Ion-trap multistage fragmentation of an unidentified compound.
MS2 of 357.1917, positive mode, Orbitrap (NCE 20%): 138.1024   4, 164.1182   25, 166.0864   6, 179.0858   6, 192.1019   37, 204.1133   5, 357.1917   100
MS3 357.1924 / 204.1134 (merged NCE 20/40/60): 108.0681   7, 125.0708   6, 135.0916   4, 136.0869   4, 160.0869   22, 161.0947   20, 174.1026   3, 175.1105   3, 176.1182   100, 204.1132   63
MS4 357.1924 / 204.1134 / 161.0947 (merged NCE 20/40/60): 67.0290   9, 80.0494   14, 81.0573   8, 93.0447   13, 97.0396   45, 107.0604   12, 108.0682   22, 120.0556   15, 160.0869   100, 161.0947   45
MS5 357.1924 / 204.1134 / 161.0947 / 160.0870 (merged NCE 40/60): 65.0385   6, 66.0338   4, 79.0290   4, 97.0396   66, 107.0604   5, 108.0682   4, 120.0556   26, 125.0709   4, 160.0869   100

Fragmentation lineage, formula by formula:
C19H25N4O3+, minus C8H11NO2 gives C11H14N3O+, minus C2H3O gives C9H11N3+, minus H gives C9H10N3+
By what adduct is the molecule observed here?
[M+H]+
Neutral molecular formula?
C19H24N4O3
Can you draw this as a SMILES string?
COc1cc(OC)cc(N2CCC(N(C)c3nc(C)cc(C)n3)C2=O)c1
